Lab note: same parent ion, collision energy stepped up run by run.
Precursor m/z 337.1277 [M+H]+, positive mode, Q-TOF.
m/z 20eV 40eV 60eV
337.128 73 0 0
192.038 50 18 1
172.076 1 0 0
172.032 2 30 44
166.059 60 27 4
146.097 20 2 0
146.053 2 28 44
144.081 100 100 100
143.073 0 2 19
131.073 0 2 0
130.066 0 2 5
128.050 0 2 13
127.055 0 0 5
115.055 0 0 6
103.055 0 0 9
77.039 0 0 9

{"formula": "C16H15F3N4O", "smiles": "C(C(=O)Nc1cc(C(F)(F)F)nn1C)c1cn(C)c2ccccc12"}
